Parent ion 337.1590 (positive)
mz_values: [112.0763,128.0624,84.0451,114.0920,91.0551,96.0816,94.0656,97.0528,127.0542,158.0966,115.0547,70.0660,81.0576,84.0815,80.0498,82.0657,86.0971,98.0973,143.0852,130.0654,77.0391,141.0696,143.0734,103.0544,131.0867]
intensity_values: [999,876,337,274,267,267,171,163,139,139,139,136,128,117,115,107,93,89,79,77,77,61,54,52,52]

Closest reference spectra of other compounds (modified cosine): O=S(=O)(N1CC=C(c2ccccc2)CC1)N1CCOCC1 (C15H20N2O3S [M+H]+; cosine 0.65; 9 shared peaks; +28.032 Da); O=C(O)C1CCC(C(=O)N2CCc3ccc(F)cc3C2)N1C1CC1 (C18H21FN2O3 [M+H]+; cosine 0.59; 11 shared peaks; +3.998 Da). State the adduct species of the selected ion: [M+H]+. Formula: C17H24N2O3S. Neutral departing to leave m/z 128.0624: C7H17N2O3S. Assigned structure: CC1CN(S(=O)(=O)N2CC=C(c3ccccc3)CC2)CC(C)O1. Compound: 2,6-dimethyl-4-[(4-phenyl-1,2,3,6-tetrahydropyridin-1-yl)sulfonyl]morpholine. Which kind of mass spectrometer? Bruker timsTOF Pro 2. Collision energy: 60 eV. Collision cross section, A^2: 182.2.
